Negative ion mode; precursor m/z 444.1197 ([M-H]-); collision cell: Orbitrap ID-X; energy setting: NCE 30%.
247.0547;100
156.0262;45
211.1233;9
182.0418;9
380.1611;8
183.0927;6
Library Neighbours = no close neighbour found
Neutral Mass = 445.1272
Formula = C22H21F2N3O3S
Groups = amide; sulfonamide; benzene ring; aryl fluoride
Smiles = CC1=C(c2ccccc2)S(=O)(=O)N=C1N1CCCN(C(=O)c2cc(F)cc(F)c2)CC1
Name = (3,5-DIFLUOROPHENYL)[4-(4-METHYL-1,1-DIOXIDO-5-PHENYL-3-ISOTHIAZOLYL)-1,4-DIAZEPAN-1-YL]METHANONE
